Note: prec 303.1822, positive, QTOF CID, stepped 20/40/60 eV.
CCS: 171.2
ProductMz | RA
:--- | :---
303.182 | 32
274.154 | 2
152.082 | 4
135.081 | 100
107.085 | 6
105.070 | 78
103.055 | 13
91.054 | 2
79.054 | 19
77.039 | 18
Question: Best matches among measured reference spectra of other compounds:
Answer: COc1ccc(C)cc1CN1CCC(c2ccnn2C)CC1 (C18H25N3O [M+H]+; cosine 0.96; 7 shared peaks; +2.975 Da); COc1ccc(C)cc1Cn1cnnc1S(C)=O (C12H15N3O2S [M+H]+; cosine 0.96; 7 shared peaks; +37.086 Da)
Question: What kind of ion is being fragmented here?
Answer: [M+H]+
Question: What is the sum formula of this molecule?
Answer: C16H22N4O2
Question: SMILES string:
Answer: COc1ccc(C)cc1CNCC1CCOC1c1ncn[nH]1
